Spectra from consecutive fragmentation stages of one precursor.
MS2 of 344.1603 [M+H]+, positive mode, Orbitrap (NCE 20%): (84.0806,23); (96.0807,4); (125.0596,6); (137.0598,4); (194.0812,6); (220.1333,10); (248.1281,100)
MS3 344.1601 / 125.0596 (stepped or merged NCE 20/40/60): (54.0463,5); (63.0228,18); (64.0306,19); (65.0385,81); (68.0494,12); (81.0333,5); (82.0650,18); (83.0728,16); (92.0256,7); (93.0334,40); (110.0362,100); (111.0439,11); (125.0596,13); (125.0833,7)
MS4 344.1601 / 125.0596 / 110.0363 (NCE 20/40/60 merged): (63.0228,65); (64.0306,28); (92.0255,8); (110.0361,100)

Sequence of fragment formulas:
C18H22N3O4+, minus C11H13N3O2 gives C7H9O2+, minus CH3 gives C6H6O2+
formula	C18H21N3O4
smiles	COc1ccccc1OCC(=O)N1CCCC(Oc2ncccn2)C1
